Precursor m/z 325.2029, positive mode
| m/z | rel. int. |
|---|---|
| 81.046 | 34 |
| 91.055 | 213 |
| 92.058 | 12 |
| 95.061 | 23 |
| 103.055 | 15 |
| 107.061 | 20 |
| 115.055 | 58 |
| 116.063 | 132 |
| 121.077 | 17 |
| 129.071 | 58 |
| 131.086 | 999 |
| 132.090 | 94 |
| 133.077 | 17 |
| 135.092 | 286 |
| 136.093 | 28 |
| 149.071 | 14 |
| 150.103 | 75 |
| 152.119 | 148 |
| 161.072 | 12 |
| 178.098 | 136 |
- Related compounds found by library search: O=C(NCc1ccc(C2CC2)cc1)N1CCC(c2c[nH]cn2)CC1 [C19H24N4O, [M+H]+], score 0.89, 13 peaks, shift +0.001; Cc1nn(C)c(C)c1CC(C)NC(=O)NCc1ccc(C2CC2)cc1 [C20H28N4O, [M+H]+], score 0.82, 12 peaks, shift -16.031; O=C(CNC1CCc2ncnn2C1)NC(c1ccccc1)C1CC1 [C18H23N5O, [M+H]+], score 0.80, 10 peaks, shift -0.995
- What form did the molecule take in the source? [M+H]+
- Empirical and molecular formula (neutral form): C19H24N4O
- Which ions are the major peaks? 135.092 C8H11N2+, 131.086 C10H11+, 91.055 C7H7+
- Structural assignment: O=C(NCc1ccc(C2CC2)cc1)N1CCC(c2ccn[nH]2)CC1
- Instrument: Bruker timsTOF Pro 2
- Which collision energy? 40 eV
- Collision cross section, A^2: 171.7
